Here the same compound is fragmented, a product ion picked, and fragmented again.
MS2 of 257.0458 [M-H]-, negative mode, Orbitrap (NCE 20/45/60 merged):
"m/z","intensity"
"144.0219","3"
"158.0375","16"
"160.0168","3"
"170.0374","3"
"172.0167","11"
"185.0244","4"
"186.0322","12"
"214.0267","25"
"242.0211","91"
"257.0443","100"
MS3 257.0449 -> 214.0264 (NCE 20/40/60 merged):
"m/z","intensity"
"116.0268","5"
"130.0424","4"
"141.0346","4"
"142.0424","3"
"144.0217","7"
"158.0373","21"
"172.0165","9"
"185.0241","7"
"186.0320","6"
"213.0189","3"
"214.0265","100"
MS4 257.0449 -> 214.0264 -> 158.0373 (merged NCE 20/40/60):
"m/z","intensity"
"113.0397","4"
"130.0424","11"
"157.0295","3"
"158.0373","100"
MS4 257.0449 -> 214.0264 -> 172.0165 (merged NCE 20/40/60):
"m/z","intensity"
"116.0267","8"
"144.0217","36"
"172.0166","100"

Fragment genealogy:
C14H9O5- -(C2H3O)-> C12H6O4- -(C2O2)-> C10H6O2-
C14H9O5- -(C2H3O)-> C12H6O4- -(C2H2O)-> C10H4O3-
What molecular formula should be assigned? C14H10O5
Which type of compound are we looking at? 1-benzopyrans
Structure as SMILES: c1cc2c(=O)c3c(OC)cc(O)cc3oc2cc1O
